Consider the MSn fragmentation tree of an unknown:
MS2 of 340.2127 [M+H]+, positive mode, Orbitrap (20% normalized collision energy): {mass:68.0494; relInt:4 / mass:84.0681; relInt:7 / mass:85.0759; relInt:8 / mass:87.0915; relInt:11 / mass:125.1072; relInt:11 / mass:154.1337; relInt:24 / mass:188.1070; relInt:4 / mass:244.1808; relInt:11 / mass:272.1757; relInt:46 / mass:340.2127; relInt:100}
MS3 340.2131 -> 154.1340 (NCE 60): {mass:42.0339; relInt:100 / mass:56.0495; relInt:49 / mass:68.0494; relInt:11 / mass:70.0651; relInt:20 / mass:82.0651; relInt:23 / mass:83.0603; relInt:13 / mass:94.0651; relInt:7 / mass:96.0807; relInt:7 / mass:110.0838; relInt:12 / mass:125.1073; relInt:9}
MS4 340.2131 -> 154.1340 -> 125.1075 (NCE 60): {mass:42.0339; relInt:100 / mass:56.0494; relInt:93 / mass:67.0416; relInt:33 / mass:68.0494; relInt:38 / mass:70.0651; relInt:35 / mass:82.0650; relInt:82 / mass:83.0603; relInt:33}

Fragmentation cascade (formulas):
C19H26N5O+ -(C11H10N2O)-> C8H16N3+ -(CH3N)-> C7H13N2+
Formula: C19H25N5O
Smiles: O=C(C(c1ccccc1)n1cccn1)N1CCC(N2CCNCC2)C1
